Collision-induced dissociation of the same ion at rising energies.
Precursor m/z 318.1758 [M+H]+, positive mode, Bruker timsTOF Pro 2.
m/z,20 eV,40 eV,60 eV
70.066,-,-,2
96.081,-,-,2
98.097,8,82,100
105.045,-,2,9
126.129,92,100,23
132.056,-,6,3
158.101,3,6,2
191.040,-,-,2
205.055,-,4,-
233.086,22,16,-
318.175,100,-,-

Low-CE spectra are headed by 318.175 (C16H24N5S+); high-CE spectra are headed by 98.097 (C6H12N+).
1. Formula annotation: C16H23N5S
2. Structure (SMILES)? Cn1c(SCCCN2CCCCC2)nnc1-c1cccnc1
3. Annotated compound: 3-(4-methyl-5-{[3-(piperidin-1-yl)propyl]sulfanyl}-4H-1,2,4-triazol-3-yl)pyridine
